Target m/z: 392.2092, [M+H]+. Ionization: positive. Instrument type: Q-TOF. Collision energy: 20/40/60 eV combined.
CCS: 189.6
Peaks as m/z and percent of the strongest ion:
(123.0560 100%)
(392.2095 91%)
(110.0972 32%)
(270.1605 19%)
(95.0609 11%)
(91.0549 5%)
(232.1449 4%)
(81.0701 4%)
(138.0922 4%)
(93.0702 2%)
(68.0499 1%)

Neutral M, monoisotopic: 391.2008. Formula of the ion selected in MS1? C22H26N5O2+. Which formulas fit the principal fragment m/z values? 270.1605 C16H20N3O+, 123.0560 C6H7N2O+, 110.0972 C7H12N+. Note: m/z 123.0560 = C6H7N2O+. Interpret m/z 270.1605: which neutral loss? C6H6N2O. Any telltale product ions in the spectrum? 91.0549 = benzyl/tropylium. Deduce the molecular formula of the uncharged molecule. C22H25N5O2. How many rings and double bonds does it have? 13. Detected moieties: amide; benzene ring; pyrrolidine; imidazole. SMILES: CCc1nc(C(=O)N2CC3CCCC3(c3nc(Cc4ccccc4)no3)C2)c[nH]1.
